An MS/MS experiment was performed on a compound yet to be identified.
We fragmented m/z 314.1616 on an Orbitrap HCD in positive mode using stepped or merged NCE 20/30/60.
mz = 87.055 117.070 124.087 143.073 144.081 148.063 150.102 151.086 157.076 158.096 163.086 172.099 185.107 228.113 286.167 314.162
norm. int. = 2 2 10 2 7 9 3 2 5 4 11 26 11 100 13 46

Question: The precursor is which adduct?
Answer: [M+H]+
Question: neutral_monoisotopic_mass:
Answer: 313.1539
Question: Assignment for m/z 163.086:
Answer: C9H11N2O+
Question: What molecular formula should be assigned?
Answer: C16H19N5O2
Question: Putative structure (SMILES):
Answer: Cn1nccc1-c1ccc(CCNC(=O)N2CCNC2=O)cc1
Question: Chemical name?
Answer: N-{2-[4-(1-methyl-1H-pyrazol-5-yl)phenyl]ethyl}-2-oxoimidazolidine-1-carboxamide
